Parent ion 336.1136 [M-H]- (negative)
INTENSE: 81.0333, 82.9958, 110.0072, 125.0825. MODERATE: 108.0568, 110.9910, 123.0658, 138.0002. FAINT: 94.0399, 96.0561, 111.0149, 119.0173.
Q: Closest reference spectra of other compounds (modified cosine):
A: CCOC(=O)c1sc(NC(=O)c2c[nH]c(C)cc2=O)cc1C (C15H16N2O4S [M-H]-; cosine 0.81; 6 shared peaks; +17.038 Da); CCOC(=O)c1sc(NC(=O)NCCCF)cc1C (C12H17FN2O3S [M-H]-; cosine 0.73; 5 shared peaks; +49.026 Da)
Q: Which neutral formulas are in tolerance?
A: C14H19N5O3S (0.0 ppm), C17H15F4N3 (+2.0 ppm), C16H20ClF4N (-3.5 ppm), C14H22ClF2N3S (+5.3 ppm); 59 CHNOPSFCl formulas within 10 ppm
Q: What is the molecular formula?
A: C14H19N5O3S
Q: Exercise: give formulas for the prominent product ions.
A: 138.0002 C6H4NOS-; 125.0825 C5H9N4-; 110.9910 C5H3OS-; 110.0072 C5H4NS-; 108.0568 C5H6N3-
Q: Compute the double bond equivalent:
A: 8
Q: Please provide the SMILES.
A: CCOC(=O)c1sc(NC(=O)NCCCc2nc[nH]n2)cc1C
Q: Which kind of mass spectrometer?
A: Bruker timsTOF Pro 2
Q: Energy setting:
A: 60 eV
Q: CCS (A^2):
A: 194.3
